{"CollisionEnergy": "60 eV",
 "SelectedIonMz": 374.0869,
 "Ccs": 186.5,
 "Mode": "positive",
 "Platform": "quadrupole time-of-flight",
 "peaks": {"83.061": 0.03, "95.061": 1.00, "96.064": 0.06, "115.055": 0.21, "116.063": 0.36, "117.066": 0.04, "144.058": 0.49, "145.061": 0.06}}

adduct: [M+H]+
neutral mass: 373.0790
precursor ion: C18H21BrN3O+
fragments: 116.063 C9H8+; 115.055 C9H7+; 95.061 C5H7N2+; 83.061 C4H7N2+
formula: C18H20BrN3O
rdbe: 10
groups: amide; benzene ring; imidazole; aryl bromide
smiles: Cn1ccnc1CN(C(=O)C1CC1c1ccc(Br)cc1)C1CC1
